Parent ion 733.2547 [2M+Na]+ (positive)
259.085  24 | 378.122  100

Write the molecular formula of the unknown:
C22H17N3O2
What's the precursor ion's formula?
C44H34N6NaO4+
What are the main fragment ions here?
378.122 C22H17N3NaO2+
Structure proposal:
O=C(Nc1nonc1-c1ccccc1)C(c1ccccc1)c1ccccc1
What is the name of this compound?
2,2-diphenyl-N-(4-phenyl-1,2,5-oxadiazol-3-yl)acetamide
MS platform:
Bruker timsTOF Pro 2
Energy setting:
40 eV
CCS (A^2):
275.9
